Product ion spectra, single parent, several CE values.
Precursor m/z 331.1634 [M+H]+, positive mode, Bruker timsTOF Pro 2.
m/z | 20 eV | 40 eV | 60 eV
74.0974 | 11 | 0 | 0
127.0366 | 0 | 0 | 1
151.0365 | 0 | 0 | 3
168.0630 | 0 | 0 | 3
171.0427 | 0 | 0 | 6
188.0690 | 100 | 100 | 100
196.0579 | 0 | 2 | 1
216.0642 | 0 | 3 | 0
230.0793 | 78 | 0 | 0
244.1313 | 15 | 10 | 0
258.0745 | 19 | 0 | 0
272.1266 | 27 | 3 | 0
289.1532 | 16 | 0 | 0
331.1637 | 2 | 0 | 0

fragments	289.1532 C14H20F3N2O+; 272.1266 C14H17F3NO+; 258.0745 C12H11F3NO2+; 244.1313 C13H17F3N+; 230.0793 C11H11F3NO+; 188.0690 C9H9F3N+; 74.0974 C4H12N+
formula	C16H21F3N2O2
smiles	FC(F)(F)c1cccc(C(C)(NC(C)=O)C(=O)NCC(C)C)c1
